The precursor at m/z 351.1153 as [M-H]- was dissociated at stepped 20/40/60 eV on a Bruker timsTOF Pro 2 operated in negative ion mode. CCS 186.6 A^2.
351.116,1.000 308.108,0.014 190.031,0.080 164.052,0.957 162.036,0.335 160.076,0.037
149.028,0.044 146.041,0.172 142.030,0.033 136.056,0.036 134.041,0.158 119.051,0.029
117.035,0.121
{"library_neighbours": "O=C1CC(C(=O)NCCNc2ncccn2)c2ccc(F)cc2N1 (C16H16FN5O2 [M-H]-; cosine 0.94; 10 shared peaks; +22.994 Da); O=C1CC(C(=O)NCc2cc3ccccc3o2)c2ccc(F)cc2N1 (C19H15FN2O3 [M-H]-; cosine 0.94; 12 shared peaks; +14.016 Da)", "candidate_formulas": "C20H17FN2O3 (+0.7 ppm), C7H20Cl2F2N10 (+2.3 ppm), C12H18F2N4O6 (+8.9 ppm); 89 CHNOPSFCl formulas within 10 ppm", "formula": "C20H17FN2O3", "fragments": "190.031 C10H5FNO2-; 164.052 C9H7FNO-; 162.036 C9H5FNO-; 146.041 C9H5FN-; 134.041 C8H5FN-", "rdbe": "13", "groups": "amide, lactam, benzene ring, furan, aryl fluoride", "smiles": "CC(NC(=O)C1CC(=O)Nc2cc(F)ccc21)c1cc2ccccc2o1"}
